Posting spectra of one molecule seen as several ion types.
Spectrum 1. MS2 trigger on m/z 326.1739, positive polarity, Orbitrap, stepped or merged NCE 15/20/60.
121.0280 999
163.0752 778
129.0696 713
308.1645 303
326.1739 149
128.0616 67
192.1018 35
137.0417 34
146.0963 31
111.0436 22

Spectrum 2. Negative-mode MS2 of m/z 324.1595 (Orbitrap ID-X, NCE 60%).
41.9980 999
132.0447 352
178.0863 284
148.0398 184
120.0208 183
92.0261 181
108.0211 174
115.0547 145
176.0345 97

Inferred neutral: 325.1666 from 326.1739 as [M+H]+; 325.1668 from 324.1595 as [M-H]-
Molecular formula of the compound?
C20H23NO3
Annotate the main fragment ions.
from the [M-H]- precursor, 178.0863 C10H12NO2-; 148.0398 C8H6NO2-; 132.0447 C8H6NO-; 120.0208 C7H4O2-; 41.9980 CNO-
Which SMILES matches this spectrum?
CC(C)Oc1ccc(C(=O)NCC2(O)Cc3ccccc3C2)cc1
